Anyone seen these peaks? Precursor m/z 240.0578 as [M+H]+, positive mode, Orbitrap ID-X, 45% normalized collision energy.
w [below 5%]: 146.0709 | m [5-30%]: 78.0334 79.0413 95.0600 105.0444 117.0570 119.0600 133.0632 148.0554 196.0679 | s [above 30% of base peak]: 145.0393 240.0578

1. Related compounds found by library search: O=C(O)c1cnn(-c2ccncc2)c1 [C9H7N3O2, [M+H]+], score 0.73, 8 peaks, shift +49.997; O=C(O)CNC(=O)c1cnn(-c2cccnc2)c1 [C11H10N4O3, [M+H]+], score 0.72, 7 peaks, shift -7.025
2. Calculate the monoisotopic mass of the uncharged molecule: 239.0506
3. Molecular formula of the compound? C10H7F2N3O2
4. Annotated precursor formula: C10H8F2N3O2+
5. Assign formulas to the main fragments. 196.0679 C9H8F2N3+, 79.0413 C5H5N+, 78.0334 C5H4N+
6. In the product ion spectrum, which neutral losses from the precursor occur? CO2 (carbon dioxide) to 196.0679
7. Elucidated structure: n1ccc(-n2ncc(C(=O)O)c2C(F)F)cc1
8. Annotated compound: 5-(difluoromethyl)-1-(pyridin-4-yl)-1H-pyrazole-4-carboxylic acid
